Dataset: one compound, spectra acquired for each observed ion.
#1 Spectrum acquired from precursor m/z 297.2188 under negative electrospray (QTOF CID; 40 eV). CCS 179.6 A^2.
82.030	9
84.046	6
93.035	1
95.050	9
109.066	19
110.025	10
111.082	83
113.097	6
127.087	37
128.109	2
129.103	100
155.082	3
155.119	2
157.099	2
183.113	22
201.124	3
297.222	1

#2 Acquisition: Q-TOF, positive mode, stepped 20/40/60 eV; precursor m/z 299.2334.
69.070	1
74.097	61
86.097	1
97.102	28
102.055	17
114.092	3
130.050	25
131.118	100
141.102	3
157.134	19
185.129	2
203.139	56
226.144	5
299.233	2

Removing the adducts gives 298.2261 from 297.2188 as [M-H]-; 298.2261 from 299.2334 as [M+H]+.
Q: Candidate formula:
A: C16H30N2O3
Q: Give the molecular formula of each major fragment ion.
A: from the [M+H]+ precursor, 203.139 C9H19N2O3+, 131.118 C6H15N2O+, 130.050 C5H8NO3+, 97.102 C7H13+, 74.097 C4H12N+
Q: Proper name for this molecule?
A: 2-[(3-methylcyclohexyl)oxy]-N-{[(2-methylpropyl)carbamoyl]methyl}propanamide
Q: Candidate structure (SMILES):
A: CC(C)CNC(=O)CNC(=O)C(C)OC1CCCC(C)C1
